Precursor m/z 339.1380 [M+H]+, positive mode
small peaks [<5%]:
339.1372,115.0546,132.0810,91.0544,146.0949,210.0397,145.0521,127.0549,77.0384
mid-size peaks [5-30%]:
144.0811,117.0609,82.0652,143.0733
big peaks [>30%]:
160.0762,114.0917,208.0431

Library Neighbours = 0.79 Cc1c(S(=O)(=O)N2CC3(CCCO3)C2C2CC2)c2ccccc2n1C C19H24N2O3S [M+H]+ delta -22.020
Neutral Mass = 338.1300
Candidate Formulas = C16H22N2O4S (+2.1 ppm), C14H24F2N2OS2 (+2.7 ppm), C14H25ClFN2O2P (-5.6 ppm), C9H22F3N4O4P (-7.0 ppm); 67 CHNOPSFCl formulas within 10 ppm
Formula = C16H22N2O4S
Fragments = 208.0431 C10H10NO2S+, 144.0811 C10H10N+, 143.0733 C10H9N+, 114.0917 C6H12NO+, 82.0652 C5H8N+
Diagnostic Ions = 77.0384 = phenyl
Smiles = c1(S(=O)(=O)N2CC(OC)CC2CO)c(C)n(C)c2ccccc12
Instrument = Bruker timsTOF Pro 2
Collision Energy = stepped 20/40/60 eV
Ccs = 171.6
